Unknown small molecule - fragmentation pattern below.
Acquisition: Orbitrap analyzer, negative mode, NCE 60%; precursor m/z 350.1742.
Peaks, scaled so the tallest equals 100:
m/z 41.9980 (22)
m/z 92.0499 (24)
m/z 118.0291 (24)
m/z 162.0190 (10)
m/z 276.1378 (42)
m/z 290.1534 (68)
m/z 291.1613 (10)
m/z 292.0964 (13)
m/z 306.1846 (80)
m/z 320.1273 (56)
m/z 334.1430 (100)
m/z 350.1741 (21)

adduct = [M-H]-
formula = C22H25NO3
class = Anilides
groups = carboxylic acid, amide, benzene ring
smiles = O=C(Nc1ccc(C(=O)O)cc1)c1ccc2c(c1)C(C)(C)CCC2(C)C
